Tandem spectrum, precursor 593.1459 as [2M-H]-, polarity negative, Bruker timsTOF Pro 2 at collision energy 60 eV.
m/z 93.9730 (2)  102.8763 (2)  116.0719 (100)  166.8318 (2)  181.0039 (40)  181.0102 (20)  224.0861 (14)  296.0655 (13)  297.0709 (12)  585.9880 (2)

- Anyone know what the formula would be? C14H16ClNO4
- Identify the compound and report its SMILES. CC(C)C(NC(=O)C1Cc2cc(Cl)ccc2O1)C(=O)O
